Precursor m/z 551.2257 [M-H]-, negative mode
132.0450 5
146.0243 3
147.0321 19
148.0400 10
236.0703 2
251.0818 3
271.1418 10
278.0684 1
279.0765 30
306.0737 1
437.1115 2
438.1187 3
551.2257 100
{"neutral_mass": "552.2348", "candidate_formulas": "C30H31F3N4O3 (-3.3 ppm), C22H40F3O10P (+3.4 ppm), C24H39ClF2N4O4S (-3.4 ppm), C29H26F2N10 (+3.6 ppm), C14H35F6N10O2PS (+4.1 ppm); 218 CHNOPSFCl formulas within 5 ppm", "formula": "C30H31F3N4O3", "class": "Benzenoids > Benzene and substituted derivatives > Anilides", "smiles": "CCN1CCN(Cc2ccc(C(=O)Nc3ccc(C)c(Oc4ccc5c(c4)CC(=O)N5)c3)cc2C(F)(F)F)CC1", "name": "DDR1-IN-1", "instrument": "Orbitrap ID-X", "collision_energy": "NCE 20/60 merged"}
